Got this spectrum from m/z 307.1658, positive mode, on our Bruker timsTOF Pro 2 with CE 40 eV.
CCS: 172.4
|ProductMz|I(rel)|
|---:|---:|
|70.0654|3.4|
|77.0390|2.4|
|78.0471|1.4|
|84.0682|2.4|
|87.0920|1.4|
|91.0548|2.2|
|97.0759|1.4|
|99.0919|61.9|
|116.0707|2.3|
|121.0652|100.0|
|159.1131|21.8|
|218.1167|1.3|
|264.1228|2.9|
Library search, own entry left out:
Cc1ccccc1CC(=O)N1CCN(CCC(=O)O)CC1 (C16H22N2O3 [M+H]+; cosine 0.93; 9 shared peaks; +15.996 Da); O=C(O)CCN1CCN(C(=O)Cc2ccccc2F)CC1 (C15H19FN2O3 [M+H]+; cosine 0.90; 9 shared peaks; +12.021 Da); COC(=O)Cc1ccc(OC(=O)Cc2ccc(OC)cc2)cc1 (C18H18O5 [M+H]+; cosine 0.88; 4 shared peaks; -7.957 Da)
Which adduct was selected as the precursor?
[M+H]+
Based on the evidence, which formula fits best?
C16H22N2O4
Structure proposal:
COc1ccc(CC(=O)N2CCN(CCC(=O)O)CC2)cc1
